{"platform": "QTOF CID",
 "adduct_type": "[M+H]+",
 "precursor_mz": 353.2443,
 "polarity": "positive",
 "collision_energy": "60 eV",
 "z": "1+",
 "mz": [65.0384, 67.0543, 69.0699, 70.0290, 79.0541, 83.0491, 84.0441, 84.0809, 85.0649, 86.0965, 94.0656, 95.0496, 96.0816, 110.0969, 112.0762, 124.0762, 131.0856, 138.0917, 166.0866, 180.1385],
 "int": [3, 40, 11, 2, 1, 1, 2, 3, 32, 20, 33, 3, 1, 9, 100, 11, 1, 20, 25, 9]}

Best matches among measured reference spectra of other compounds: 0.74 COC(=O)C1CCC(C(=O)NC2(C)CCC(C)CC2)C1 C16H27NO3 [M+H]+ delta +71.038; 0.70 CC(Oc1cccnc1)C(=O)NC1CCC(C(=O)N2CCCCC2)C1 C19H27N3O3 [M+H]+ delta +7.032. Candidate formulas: C19H32N2O4 (+2.3 ppm), C18H37ClO4 (-2.9 ppm), C14H33ClN6O2 (+4.7 ppm); 26 CHNOPSFCl formulas within 10 ppm. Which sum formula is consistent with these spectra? C19H32N2O4. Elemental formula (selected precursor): C19H33N2O4+. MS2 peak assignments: 112.0762 C6H10NO+, 94.0656 C6H8N+, 67.0543 C5H7+. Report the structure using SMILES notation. CC(OCC1CCCO1)C(=O)NC1CCC(C(=O)N2CCCCC2)C1.
